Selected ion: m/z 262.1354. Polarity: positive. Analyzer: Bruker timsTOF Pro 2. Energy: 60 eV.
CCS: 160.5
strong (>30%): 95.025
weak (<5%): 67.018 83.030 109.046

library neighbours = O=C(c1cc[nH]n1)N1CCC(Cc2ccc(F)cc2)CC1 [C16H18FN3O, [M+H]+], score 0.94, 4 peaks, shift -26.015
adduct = [M+H]+
formula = C14H16FN3O
smiles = Cc1ccc(NC(=O)c2ccn(C(C)C)n2)c(F)c1
